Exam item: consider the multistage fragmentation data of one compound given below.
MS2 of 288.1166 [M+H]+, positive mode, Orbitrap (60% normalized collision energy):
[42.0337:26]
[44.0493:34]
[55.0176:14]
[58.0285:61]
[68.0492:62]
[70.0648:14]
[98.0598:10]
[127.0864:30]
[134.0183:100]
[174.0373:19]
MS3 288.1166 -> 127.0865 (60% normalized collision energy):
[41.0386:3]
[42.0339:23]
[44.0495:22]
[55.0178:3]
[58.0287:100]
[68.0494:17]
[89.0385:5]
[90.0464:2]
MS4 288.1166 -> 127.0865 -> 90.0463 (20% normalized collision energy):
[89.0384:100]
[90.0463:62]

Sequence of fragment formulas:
C15H18N3OS+ -(C9H7NS)-> C6H11N2O+
Formula: C15H17N3OS
Smiles: c1(CN2CC(C(=O)NC)C2)nc(-c2ccccc2)cs1
